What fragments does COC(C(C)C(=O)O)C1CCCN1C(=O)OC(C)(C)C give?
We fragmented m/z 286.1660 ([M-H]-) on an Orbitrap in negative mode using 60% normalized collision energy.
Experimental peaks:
Big peaks (> 30 %): [41.9980 [CNO-], 57.0340 [C3H5O-], 73.0652 [C4H9O-], 123.0445 [C7H7O2-]]
Mid-size peaks (5–30 %): [108.0812 [C7H10N-]]
